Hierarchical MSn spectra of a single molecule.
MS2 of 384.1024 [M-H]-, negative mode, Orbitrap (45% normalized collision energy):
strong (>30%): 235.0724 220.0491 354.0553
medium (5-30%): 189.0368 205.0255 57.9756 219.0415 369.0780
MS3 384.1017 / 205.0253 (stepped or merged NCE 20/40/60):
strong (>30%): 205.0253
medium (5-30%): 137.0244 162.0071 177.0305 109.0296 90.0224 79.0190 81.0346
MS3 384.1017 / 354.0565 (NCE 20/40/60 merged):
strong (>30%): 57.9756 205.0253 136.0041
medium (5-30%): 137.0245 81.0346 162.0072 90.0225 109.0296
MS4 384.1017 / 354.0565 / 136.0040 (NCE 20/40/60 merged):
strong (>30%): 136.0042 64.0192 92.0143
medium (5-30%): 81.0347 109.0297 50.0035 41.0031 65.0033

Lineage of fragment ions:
C19H18N3O4S-, minus C2H6 gives C17H12N3O4S-
Suggest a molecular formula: C19H19N3O4S
Molecular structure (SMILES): COc1cc(C(=O)Nc2nnc(Cc3ccccc3)s2)cc(OC)c1OC
